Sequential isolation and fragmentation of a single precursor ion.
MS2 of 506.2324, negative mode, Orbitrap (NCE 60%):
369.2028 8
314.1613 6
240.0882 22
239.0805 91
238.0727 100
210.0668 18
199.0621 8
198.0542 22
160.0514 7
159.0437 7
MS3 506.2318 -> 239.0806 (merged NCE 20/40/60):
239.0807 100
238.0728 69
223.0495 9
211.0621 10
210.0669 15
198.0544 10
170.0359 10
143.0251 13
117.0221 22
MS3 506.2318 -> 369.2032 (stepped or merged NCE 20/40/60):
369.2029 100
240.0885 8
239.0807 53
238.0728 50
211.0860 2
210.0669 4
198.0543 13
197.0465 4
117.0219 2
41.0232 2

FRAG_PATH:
C26H29FN7O3- -(C14H20FN2O2)-> C12H9N5O-
C26H29FN7O3- -(C7H4FNO)-> C19H25N6O2-
Name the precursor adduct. [M-H]-. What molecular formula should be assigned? C26H30FN7O3. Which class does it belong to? Diazanaphthalenes / Benzodiazines. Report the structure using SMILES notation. CCN(CCO)CCCOc1ccc2c(Nc3cc(CC(=O)Nc4cccc(F)c4)[nH]n3)ncnc2c1. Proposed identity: barasertib-HQPA.
